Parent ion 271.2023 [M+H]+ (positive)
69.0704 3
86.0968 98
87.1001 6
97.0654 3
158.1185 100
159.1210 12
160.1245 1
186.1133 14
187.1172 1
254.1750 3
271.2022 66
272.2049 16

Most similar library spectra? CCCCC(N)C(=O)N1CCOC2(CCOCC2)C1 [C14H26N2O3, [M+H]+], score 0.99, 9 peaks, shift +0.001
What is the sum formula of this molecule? C14H26N2O3
Note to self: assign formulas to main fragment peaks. 186.1133 C9H16NO3+, 158.1185 C8H16NO2+, 86.0968 C5H12N+, 69.0704 C5H9+
Peaks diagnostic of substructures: 86.0968 = leucine/isoleucine immonium
Write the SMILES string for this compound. CCC(C)C(N)C(=O)N1CCOC2(CCOCC2)C1
Which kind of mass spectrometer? Bruker timsTOF Pro 2
Energy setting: 20 eV
Collision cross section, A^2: 166.8
